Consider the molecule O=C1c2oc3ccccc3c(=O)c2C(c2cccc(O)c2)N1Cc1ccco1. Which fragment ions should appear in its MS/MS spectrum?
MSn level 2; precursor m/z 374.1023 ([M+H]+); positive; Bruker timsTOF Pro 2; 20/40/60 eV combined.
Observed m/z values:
(77.0397, 35),(81.0347, 543),(107.0502, 615),(121.0290, 43),(123.0249, 69),(158.0607, 32),(172.0401, 56),(200.0350, 536),(278.0819, 71),(280.0601, 30),(306.0770, 999),(330.0770, 22),(374.1038, 571)
Ion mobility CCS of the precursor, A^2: 185.4
